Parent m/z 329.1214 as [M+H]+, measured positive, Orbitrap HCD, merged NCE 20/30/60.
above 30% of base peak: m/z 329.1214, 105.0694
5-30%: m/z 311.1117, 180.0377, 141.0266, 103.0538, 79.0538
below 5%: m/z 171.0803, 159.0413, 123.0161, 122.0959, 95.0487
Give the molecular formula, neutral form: C14H15F3N4O2. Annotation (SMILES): Cn1c(C(F)(F)F)nn(CC(=O)NCCc2ccccc2)c1=O.
